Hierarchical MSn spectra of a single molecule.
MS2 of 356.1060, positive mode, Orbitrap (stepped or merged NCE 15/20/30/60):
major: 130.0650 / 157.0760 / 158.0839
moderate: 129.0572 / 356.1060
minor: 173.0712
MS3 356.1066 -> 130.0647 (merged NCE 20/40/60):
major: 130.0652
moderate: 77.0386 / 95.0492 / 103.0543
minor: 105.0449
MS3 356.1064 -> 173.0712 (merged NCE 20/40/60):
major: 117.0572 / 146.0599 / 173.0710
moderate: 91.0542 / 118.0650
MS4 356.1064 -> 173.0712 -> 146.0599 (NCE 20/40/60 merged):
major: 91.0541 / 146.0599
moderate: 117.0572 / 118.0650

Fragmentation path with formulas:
C18H18N3O3S+ -(C9H10N2O3S)-> C9H8N+
- What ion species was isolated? [M+H]+
- Proposed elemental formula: C18H17N3O3S
- Structural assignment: CNC(=O)c1ccc(S(=O)(=O)N(C)c2cccc3cccnc23)cc1
